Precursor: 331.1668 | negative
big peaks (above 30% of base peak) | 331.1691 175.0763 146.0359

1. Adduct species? [M-H]-
2. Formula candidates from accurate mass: C18H24N2O4 (+1.4 ppm), C16H29FN2S2 (-4.6 ppm), C19H25FN2S (+5.5 ppm), C18H27ClF2O (+6.7 ppm), C18H24F4O (-6.8 ppm); 34 CHNOPSFCl formulas within 10 ppm
3. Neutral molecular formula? C18H24N2O4
4. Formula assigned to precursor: C18H23N2O4-
5. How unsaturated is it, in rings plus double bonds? 8
6. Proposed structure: CCOc1ccc2c(c1)C=C(C(=O)NCCN1CCOCC1)CO2
7. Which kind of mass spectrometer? Bruker timsTOF Pro 2
8. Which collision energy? 20 eV
9. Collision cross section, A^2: 193.1
